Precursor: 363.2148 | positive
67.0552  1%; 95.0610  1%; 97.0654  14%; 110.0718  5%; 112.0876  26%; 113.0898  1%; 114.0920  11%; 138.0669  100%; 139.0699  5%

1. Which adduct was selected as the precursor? [M+H]+
2. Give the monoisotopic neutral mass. 362.2066
3. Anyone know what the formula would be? C17H26N6O3
4. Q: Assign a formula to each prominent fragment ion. 138.0669 C6H8N3O+, 112.0876 C5H10N3+, 97.0654 C6H9O+
5. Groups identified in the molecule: urea, pyrazole
6. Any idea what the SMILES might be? Cc1cc(NC(=O)NC(c2nc(C(C)C)no2)C2CCOCC2)nn1C
7. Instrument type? Bruker timsTOF Pro 2
8. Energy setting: 40 eV
9. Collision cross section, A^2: 193.1
